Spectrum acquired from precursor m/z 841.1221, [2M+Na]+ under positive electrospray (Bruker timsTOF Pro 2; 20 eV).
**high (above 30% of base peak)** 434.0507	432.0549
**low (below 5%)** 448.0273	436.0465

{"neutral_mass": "409.0652", "formula": "C21H16ClN3O2S", "rdbe": "15"}
